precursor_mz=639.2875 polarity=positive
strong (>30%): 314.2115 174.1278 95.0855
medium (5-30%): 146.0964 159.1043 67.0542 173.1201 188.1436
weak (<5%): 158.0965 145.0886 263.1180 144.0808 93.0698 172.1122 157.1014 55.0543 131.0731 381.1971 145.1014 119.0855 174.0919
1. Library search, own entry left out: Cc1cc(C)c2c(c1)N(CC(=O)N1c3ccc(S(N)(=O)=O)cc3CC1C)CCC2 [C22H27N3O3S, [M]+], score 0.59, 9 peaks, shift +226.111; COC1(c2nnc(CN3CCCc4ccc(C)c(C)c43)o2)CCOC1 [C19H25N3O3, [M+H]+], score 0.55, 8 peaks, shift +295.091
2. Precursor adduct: [M+H]+
3. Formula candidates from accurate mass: C31H45ClF2N6S2 (-0.2 ppm), C31H36F6N6O2 (-0.3 ppm), C21H46N6O14S (+1.5 ppm), C26H42N10O5S2 (+3.3 ppm), C31H36F2N8O5 (+4.0 ppm); 357 CHNOPSFCl formulas within 5 ppm
4. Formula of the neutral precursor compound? C31H36F6N6O2
5. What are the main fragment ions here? 314.2115 C20H28NO2+; 188.1436 C13H18N+; 174.1278 C12H16N+; 158.0965 C11H12N+; 146.0964 C10H12N+; 95.0855 C7H11+; 67.0542 C5H7+
6. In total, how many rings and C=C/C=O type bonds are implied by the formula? 14
7. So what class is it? Organoheterocyclic compounds / Benzazepines
8. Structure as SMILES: Cc1cc(C)c2c(c1)C(N(Cc1cc(C(F)(F)F)cc(C(F)(F)F)c1)c1nnn(C)n1)CCCN2CC1CCC(C(=O)O)CC1
9. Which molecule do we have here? Evacetrapib
10. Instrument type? Orbitrap ID-X
11. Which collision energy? NCE 15/20/60 merged
